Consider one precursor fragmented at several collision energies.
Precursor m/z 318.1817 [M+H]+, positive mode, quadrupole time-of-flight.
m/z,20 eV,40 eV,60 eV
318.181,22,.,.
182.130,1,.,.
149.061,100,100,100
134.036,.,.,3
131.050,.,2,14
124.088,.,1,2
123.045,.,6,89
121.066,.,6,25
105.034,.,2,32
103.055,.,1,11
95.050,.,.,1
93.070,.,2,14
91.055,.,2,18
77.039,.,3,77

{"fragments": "149.061 C9H9O2+; 131.050 C9H7O+; 123.045 C7H7O2+; 121.066 C8H9O+; 105.034 C7H5O+; 103.055 C8H7+; 93.070 C7H9+; 91.055 C7H7+", "formula": "C17H23N3O3", "smiles": "COCCn1nc(C)c(NCc2ccc3c(c2)OCCO3)c1C"}
